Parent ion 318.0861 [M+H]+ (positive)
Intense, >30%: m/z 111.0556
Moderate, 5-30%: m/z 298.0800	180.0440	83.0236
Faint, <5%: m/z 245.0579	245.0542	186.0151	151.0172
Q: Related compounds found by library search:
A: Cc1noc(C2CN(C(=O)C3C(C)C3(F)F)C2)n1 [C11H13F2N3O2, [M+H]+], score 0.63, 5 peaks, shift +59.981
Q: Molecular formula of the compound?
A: C13H11F4N3O2
Q: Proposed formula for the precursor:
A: C13H12F4N3O2+
Q: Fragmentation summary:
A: 298.0800 C13H11F3N3O2+; 111.0556 C5H7N2O+; 83.0236 C3H3N2O+
Q: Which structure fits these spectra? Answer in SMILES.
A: CN(CCC#N)C(=O)C(=O)Nc1cc(C(F)(F)F)ccc1F
Q: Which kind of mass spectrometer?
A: Bruker timsTOF Pro 2
Q: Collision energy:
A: 20/40/60 eV combined
Q: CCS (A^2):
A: 166.1
